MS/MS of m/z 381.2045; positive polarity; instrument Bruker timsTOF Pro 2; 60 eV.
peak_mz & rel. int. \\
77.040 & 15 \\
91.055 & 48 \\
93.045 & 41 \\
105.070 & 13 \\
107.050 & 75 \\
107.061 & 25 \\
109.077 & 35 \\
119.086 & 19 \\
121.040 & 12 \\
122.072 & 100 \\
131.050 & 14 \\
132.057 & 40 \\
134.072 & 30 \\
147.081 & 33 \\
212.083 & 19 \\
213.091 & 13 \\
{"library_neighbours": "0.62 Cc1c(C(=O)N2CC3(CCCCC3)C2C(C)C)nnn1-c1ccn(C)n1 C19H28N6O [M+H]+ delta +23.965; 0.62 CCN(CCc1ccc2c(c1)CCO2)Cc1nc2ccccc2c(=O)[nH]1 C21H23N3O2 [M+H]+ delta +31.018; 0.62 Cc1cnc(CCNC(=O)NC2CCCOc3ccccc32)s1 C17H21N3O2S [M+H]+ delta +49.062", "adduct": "[M+H]+", "formula": "C20H24N6O2", "smiles": "CCOc1ccc(C2CCCN2C(=O)c2nnn(-c3ccn(C)n3)c2C)cc1"}
